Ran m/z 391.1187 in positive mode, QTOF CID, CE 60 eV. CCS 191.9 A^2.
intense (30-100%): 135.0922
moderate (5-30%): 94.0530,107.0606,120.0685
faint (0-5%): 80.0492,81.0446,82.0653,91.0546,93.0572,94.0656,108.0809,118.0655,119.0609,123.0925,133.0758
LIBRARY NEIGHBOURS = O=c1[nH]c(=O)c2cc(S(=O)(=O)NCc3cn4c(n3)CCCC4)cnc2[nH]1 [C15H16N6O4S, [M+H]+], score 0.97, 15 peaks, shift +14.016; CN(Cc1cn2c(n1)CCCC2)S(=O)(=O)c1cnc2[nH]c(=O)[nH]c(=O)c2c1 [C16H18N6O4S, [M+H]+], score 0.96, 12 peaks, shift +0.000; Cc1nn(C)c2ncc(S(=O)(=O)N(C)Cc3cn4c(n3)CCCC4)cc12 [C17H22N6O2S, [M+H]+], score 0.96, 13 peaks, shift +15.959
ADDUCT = [M+H]+
NEUTRAL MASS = 390.1110
CANDIDATE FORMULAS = C16H24ClN2O5P (+0.7 ppm), C16H23F5OS2 (+1.0 ppm), C16H18N6O4S (+1.0 ppm), C12H17F2N8O3P (-3.9 ppm), C12H21ClF6N2O3 (-7.9 ppm); 163 CHNOPSFCl formulas within 10 ppm
FORMULA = C16H18N6O4S
RDBE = 11
SMILES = Cn1c(=O)[nH]c(=O)c2cc(S(=O)(=O)NCc3cn4c(n3)CCCC4)cnc21
